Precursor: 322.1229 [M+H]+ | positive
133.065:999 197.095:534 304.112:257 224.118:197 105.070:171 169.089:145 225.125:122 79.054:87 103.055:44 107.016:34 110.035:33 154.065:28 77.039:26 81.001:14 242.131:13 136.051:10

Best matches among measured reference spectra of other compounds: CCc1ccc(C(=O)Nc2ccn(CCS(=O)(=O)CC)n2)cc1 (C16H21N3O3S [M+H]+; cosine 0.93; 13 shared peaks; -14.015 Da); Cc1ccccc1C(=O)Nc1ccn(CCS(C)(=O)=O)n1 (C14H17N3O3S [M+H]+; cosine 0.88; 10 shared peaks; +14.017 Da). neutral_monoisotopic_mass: 321.1147. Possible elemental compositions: C20H16FNO2 (-2.8 ppm), C15H19N3O3S (+2.8 ppm), C10H23ClF2N3O2P (-8.8 ppm); 53 CHNOPSFCl formulas within 10 ppm. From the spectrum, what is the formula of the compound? C15H19N3O3S. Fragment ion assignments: 304.112 C15H18N3O2S+; 224.118 C14H14N3+; 133.065 C9H9O+. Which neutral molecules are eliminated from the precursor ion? H2O (water) to 304.112. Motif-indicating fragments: 77.039 = phenyl. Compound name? 4-ethyl-N-[1-(2-methanesulfonylethyl)-1H-pyrazol-3-yl]benzamide. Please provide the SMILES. CCc1ccc(C(=O)Nc2ccn(CCS(C)(=O)=O)n2)cc1. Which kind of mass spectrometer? Bruker timsTOF Pro 2. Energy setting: 40 eV. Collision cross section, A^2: 178.7.
